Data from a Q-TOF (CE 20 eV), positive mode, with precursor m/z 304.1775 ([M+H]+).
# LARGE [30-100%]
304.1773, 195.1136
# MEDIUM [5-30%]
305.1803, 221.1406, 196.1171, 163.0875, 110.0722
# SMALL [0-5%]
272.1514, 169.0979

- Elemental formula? C15H21N5O2
- Canonical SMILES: O(C)C1CC(c2nc(C3CC3)n[nH]2)N(Cc2cc(C)no2)C1
